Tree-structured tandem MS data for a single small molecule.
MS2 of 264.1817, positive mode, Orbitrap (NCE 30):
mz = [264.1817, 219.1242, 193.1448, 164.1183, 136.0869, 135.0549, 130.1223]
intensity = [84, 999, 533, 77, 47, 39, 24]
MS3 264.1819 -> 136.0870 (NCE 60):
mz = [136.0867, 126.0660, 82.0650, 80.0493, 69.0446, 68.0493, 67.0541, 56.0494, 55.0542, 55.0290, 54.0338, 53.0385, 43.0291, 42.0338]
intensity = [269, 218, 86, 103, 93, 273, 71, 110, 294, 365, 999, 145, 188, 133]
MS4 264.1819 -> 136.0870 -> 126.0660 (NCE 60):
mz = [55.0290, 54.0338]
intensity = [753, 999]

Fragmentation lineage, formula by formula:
C13H22N5O+ -(C6H12N2O)-> C7H10N3+
1. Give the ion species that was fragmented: [M+H]+
2. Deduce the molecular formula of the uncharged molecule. C13H21N5O
3. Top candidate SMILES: N1(C(=O)NCC)CCCC(c2nnc3n2CCC3)C1
